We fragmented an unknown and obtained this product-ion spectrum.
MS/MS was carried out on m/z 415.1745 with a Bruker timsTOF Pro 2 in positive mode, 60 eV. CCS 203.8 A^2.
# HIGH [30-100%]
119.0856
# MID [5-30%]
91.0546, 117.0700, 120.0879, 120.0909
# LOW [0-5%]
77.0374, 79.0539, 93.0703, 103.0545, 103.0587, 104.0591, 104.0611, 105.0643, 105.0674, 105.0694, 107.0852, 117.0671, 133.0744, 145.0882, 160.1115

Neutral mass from [M+Na]+: 415.1745 - 22.9892 = 392.1853 Da.
Formula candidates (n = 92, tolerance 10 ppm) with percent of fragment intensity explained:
C15H24N10OS -0.6 ppm, 100%
C22H24N4O3 +1.1 ppm, 99%
C12H22F2N10O3 +2.1 ppm, 100%
Fragment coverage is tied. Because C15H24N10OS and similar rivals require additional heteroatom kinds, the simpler C22H24N4O3 is chosen (+1.1 ppm; RDBE 13).
Reading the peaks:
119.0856 C9H11+, loss of C13H13N4NaO3
117.0700 C9H9+, loss of C13H15N4NaO3
103.0545 C8H7+, loss of C14H17N4NaO3
91.0546 C7H7+, loss of C15H17N4NaO3; benzyl/tropylium
The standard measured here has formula C22H24N4O3 and structure COC(=O)Cc1ccccc1NC(=O)c1nc(C)n(-c2ccccc2C(C)C)n1.
